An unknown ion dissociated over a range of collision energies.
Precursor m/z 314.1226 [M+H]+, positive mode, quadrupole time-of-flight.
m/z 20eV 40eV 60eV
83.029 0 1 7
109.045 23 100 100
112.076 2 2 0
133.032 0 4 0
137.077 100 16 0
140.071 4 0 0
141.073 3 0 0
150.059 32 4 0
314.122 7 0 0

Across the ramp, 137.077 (C9H10F+) is the base peak at the low end and 109.045 (C7H6F+) at the high end.
Q: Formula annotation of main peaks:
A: 150.059 C5H12NO2S+; 137.077 C9H10F+; 109.045 C7H6F+
Q: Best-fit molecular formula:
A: C15H20FNO3S
Q: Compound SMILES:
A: C1CC(NC(=O)C(CC)c2ccc(F)cc2)CCS1(=O)=O
